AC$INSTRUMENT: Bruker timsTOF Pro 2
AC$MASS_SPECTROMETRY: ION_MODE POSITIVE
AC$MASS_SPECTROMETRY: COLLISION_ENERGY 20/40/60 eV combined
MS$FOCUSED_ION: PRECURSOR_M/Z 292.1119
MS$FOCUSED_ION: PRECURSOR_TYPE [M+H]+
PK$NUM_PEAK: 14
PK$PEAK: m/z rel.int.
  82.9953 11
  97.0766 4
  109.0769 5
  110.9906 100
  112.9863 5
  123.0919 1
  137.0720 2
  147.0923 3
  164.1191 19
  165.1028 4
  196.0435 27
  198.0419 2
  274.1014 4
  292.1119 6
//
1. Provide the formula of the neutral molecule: C14H17N3O2S
2. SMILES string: Cc1c(C2OCCC2NC(=O)c2ccsc2)cnn1C
